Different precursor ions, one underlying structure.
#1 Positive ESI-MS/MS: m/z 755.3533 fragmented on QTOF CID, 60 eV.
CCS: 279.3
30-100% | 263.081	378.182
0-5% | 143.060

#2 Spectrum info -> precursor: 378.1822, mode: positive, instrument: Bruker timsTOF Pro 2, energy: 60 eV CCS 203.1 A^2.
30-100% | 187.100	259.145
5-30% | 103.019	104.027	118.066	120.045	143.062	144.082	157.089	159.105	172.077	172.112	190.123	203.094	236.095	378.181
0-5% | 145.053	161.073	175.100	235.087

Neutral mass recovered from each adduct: 377.1730 from 755.3533 as [2M+H]+, 377.1749 from 378.1822 as [M+H]+.
Formula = C22H23N3O3
Fragments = from the [M+H]+ precursor, 190.123 C12H16NO+, 187.100 C12H13NO+, 159.105 C11H13N+, 144.082 C10H10N+, 143.062 C9H7N2+
Smiles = O=c1c2ccccc2nc(C)n1-c1ccc(C(=O)N2CC(C)C(CO)C2)cc1
